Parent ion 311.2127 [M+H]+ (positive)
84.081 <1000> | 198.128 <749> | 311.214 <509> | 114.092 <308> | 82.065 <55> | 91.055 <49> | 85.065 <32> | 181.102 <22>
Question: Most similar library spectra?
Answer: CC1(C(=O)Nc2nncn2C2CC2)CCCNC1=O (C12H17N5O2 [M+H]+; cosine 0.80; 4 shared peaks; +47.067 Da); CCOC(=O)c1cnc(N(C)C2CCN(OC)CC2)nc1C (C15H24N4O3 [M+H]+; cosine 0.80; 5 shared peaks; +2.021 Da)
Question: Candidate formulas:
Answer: C12H28ClFN6 (+2.0 ppm), C18H31O2P (-2.4 ppm), C20H26N2O (+2.9 ppm), C10H27FN8S (-3.0 ppm), C19H31ClO (-3.0 ppm); 8 CHNOPSFCl formulas within 5 ppm
Question: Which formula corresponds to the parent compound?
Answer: C20H26N2O
Question: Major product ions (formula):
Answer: 198.128 C14H16N+, 114.092 C6H12NO+, 84.081 C5H10N+
Question: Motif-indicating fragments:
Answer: 91.055 = benzyl/tropylium; 84.081 = tetrahydropyridinium (piperidine type)
Question: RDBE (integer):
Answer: 9
Question: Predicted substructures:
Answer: methoxy, secondary amine, tertiary amine, benzene ring, piperidine
Question: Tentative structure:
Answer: COC1CNCCC1N(Cc1ccccc1)Cc1ccccc1
Question: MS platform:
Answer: Orbitrap ID-X
Question: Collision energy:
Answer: NCE 20
